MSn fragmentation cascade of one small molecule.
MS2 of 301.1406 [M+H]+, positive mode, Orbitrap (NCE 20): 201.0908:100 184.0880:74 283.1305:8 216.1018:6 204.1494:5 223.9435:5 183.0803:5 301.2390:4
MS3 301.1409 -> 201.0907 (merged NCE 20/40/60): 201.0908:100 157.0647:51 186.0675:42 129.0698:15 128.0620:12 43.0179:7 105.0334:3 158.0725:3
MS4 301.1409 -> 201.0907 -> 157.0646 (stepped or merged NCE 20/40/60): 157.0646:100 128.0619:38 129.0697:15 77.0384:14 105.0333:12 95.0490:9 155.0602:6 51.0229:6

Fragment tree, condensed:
C14H17N6O2+ -(CH4N6)-> C13H13O2+ -(C2H4O)-> C11H9O+
Formula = C14H16N6O2
Smiles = c1cc(CNn2nnnc2N)oc1-c1ccc(C(C)O)cc1
Name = 1-[4-(5-{[(5-amino-1H-tetraazol-1-yl)amino]methyl}-2-furyl)phenyl]ethanol
